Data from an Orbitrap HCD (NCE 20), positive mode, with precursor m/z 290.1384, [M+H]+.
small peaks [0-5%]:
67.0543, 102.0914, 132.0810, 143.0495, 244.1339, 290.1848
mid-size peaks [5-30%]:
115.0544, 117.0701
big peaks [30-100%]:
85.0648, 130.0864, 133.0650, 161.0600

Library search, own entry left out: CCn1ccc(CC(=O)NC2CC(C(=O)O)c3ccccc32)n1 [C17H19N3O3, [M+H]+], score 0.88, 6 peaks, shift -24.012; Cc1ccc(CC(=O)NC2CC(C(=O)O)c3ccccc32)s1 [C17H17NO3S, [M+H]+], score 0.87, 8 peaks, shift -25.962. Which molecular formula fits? C16H19NO4. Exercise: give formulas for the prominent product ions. 161.0600 C10H9O2+, 133.0650 C9H9O+, 130.0864 C6H12NO2+, 115.0544 C9H7+, 85.0648 C5H9O+. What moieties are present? carboxylic acid, amide, benzene ring. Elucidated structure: c12ccccc1CCC2(NC(=O)C1CCCCO1)C(=O)O.
